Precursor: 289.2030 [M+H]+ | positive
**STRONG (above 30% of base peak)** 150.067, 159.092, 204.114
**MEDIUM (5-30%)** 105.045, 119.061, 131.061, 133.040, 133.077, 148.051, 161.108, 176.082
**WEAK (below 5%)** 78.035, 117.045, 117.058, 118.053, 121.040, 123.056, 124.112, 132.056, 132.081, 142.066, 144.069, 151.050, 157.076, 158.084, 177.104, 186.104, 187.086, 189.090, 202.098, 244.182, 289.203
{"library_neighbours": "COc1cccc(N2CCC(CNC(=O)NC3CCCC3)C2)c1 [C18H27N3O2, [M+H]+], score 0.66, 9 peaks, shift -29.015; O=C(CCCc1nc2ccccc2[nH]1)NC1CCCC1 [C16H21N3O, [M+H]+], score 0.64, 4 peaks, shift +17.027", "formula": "C16H24N4O", "smiles": "NC(=O)c1cc(N2CCC(N3CCCCC3)CC2)ccn1", "instrument": "Bruker timsTOF Pro 2", "collision_energy": "40 eV", "ccs": "167.8"}
